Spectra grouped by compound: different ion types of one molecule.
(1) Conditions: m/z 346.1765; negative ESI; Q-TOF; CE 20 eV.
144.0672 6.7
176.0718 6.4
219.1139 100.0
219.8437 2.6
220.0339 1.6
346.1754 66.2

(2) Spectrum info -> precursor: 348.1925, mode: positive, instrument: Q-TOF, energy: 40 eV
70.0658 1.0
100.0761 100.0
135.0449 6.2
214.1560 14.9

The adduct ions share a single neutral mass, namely 347.1838 from 346.1765 as [M-H]-; 347.1852 from 348.1925 as [M+H]+.
Give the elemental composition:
C18H25N3O4
Major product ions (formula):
from the [M-H]- precursor, 219.1139 C12H15N2O2-; 176.0718 C10H10NO2-
Structure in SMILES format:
Cc1ccc(O)c(C(=O)N2CCN(C(=O)CN3CCOCC3)CC2)c1
